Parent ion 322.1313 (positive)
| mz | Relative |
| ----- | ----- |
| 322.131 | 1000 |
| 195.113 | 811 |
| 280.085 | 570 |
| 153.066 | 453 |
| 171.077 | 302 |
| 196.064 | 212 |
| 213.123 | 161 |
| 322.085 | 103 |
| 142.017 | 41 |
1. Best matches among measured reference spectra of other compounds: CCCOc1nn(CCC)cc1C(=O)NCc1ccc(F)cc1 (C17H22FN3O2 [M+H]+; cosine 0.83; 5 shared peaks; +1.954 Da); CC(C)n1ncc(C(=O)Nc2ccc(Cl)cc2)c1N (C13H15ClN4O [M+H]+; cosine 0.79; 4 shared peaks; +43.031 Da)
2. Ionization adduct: [M+H]+
3. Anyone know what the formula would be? C16H20ClN3O2
4. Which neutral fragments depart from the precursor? C3H6 (propene) to 280.085
5. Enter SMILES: CCCOc1nn(CCC)cc1C(=O)Nc1ccccc1Cl
6. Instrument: Orbitrap ID-X
7. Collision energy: NCE 20%
